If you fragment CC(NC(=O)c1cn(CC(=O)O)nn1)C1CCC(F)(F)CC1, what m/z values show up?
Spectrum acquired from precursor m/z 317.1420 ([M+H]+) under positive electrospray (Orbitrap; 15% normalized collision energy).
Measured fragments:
# ABUNDANT (over 30%)
144.1180 269.1297 297.1361
# LESS ABUNDANT (5 to 30%)
76.0389 124.1117 127.0913 143.0447 171.0511 241.1347 277.1296 289.1361 317.1419
